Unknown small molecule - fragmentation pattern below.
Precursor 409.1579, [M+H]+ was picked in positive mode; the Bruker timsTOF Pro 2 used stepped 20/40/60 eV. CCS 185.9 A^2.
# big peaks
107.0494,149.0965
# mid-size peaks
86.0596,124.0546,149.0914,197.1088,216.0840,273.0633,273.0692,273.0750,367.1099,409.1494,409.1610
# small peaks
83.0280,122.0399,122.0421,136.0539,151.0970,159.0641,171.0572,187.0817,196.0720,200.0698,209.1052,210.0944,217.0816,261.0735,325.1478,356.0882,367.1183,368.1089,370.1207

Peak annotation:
273.0692 C14H13N2O2S+, 149.0965 C10H13O+, 107.0494 C7H7O+
Which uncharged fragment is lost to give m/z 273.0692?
C6H13FO2
Do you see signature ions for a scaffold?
107.0494 = hydroxybenzyl
Composition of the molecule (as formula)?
C20H25FN2O4S
RDB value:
9
Best-matching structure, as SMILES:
CCCOc1ccc(CNc2ccc(F)c(S(=O)(=O)N3CCOCC3)c2)cc1
